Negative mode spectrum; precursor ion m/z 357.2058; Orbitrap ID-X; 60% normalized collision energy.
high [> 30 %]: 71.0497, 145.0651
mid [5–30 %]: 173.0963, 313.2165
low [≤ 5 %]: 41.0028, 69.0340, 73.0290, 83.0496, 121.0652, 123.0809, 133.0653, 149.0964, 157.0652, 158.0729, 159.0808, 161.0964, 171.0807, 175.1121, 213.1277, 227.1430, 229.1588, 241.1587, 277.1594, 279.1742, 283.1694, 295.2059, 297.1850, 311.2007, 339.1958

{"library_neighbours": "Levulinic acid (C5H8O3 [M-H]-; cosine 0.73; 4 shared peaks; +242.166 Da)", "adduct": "[M-H]-", "neutral_mass": "358.2144", "candidate_formulas": "C13H29F3N6S (+1.2 ppm), C12H28F2N6O4 (-2.6 ppm), C20H29F3O2 (+3.1 ppm), C22H30O4 (-3.7 ppm); 17 CHNOPSFCl formulas within 5 ppm", "formula": "C22H30O4", "fragments": "313.2165 C21H29O2-; 229.1588 C16H21O-; 173.0963 C12H13O-; 145.0651 C10H9O-; 71.0497 C4H7O-", "smiles": "CC12CCC(=O)C=C1C=CC1C2CCC2(C)C1CCC2(O)CCC(=O)O", "name": "Canrenoic acid"}
